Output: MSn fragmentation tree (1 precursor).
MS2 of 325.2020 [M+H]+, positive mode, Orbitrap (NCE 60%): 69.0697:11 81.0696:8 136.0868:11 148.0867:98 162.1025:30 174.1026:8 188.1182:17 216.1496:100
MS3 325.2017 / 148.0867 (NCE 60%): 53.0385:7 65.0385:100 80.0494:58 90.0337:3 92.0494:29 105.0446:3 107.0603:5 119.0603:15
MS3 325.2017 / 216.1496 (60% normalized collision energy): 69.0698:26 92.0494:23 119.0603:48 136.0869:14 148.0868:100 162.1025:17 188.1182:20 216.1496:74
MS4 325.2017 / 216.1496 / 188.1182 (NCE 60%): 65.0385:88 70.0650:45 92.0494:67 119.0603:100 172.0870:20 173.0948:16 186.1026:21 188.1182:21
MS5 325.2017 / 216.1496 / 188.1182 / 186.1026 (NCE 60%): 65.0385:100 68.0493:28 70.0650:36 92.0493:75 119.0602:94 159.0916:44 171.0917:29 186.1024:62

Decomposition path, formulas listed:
C19H25N4O+, minus C11H15NO gives C8H10N3+
C19H25N4O+, minus C6H7NO gives C13H18N3+, minus C2H4 gives C11H14N3+, minus H2 gives C11H12N3+
FORMULA	C19H24N4O
NAME	2-[(1-{5H,6H,7H-cyclopenta[d]pyrimidin-4-yl}piperidin-4-yl)methoxy]-3-methylpyridine
SMILES	Cc1cccnc1OCC1CCN(c2ncnc3c2CCC3)CC1
